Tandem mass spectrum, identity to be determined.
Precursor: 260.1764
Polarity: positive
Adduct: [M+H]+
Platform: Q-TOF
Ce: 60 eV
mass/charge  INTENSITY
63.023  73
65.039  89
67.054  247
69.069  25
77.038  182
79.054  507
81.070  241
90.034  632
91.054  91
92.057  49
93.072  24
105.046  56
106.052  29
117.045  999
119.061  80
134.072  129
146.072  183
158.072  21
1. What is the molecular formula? C15H21N3O
2. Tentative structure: Cc1nc(NCC2CCOC(C)(C)C2)ccc1C#N
